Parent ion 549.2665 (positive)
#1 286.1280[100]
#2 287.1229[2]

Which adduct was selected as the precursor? [2M+Na]+
Which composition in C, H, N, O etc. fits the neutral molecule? C12H17N5O2
Assigned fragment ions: 286.1280 C12H17N5NaO2+
Instrument: Bruker timsTOF Pro 2
CE: 20 eV
Collision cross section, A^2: 216.4
